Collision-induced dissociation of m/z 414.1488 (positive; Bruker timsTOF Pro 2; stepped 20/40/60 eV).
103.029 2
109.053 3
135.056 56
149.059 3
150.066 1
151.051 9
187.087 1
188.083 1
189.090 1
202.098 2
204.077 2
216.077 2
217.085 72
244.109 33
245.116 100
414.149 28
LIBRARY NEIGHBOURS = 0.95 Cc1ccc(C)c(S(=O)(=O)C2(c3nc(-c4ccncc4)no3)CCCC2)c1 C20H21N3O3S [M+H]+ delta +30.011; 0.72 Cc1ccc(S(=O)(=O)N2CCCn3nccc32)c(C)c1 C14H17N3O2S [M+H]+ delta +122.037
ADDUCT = [M+H]+
CANDIDATE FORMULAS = C21H23N3O4S (+1.4 ppm), C12H26F3N3O7S (-6.9 ppm), C11H18F3N9O5 (+7.8 ppm); 158 CHNOPSFCl formulas within 10 ppm
FORMULA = C21H23N3O4S
SMILES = c1cnc(OC)cc1-c1noc(C2(S(=O)(=O)c3cc(C)ccc3C)CCCC2)n1
